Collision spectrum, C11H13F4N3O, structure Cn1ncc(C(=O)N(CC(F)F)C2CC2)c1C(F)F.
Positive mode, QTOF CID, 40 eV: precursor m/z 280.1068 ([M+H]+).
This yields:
mass/charge  Abundance    Annotation
80.0488      3            C5H6N+
92.0496      3
121.0768     4
134.0350     3
139.0307     13           C6H4FN2O+
141.0461     10           C6H6FN2O+
149.0718     4            C8H9N2O+
159.0367     100          C6H5F2N2O+
200.0633     2            C8H8F2N3O+
Ion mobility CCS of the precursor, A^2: 151.2
